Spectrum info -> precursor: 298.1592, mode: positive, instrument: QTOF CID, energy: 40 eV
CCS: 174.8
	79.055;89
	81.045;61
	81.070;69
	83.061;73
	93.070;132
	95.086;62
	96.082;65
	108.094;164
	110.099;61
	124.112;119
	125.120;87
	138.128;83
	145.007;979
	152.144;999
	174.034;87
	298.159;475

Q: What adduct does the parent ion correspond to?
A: [M+H]+
Q: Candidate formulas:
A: C12H17F2N7 (+1.9 ppm), C14H23N3O2S (+2.8 ppm), C16H21F2NO2 (-7.1 ppm), C16H24ClNO2 (+8.0 ppm), C15H24NO3P (+8.6 ppm); 20 CHNOPSFCl formulas within 10 ppm
Q: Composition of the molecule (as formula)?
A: C14H23N3O2S
Q: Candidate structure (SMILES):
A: Cn1cnc(S(=O)(=O)N2CCC3(CCCCC3)CC2)c1
